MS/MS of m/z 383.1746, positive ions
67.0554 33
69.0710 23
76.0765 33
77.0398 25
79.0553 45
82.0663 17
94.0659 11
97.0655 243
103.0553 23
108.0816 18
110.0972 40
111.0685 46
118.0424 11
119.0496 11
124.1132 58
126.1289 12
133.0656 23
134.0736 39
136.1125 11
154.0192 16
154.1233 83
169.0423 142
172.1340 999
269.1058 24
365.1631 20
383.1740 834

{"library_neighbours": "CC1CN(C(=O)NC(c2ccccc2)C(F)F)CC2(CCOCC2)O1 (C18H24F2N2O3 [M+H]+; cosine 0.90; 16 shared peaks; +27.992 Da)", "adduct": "[M+H]+", "formula": "C19H27ClN2O4", "fragments": "172.1340 C9H18NO2+; 169.0423 C9H10ClO+; 154.1233 C9H16NO+; 124.1132 C8H14N+; 97.0655 C6H9O+", "smiles": "COc1ccc(CCNC(=O)N2CC(C)OC3(CCOCC3)C2)c(Cl)c1", "instrument": "Bruker timsTOF Pro 2", "collision_energy": "20/40/60 eV combined", "ccs": "185.8"}
